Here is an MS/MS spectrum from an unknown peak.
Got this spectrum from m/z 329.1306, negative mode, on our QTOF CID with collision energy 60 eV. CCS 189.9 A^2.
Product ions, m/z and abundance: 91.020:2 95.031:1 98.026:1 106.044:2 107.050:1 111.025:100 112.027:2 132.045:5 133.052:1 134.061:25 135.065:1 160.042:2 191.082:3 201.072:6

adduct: [M-H]-
neutral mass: 330.1380
precursor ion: C18H18FN2O3-
fragments: 201.072 C13H10FO-, 134.061 C8H8NO-, 132.045 C8H6NO-, 111.025 C6H4FO-
formula: C18H19FN2O3
rdbe: 10
groups: amide; benzene ring; aryl fluoride
smiles: CC(=O)NCC(=O)NCc1ccc(Oc2ccc(F)cc2)c(C)c1
name: 2-acetamido-N-{[4-(4-fluorophenoxy)-3-methylphenyl]methyl}acetamide
